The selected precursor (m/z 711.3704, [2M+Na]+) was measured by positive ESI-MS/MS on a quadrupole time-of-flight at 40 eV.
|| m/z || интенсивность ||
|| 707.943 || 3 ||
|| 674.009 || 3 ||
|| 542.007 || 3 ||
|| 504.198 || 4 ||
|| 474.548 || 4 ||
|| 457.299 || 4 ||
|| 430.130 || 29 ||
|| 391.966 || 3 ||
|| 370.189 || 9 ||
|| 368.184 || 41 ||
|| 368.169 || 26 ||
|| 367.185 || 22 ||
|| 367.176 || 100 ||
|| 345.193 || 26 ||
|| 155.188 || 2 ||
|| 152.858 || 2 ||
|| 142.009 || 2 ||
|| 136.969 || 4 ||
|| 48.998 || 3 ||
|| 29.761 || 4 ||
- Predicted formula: C20H25FN2O2
- RDB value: 9
- Resolved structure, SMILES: CC(C)n1cccc1C(=O)N(C)C1CCOC(c2ccc(F)cc2)C1
